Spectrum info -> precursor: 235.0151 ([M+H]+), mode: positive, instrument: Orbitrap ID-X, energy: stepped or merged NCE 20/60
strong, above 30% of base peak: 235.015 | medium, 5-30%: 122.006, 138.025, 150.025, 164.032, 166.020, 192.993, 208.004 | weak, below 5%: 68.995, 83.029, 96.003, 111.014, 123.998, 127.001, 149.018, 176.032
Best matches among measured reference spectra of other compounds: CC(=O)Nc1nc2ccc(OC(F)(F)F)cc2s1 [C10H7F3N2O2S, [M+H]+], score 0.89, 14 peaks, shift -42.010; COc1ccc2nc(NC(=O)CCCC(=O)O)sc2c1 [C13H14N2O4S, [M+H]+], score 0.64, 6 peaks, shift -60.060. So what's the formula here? C8H5F3N2OS. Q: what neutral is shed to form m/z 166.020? CF3. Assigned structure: Nc1nc2ccc(OC(F)(F)F)cc2s1. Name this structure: riluzole.
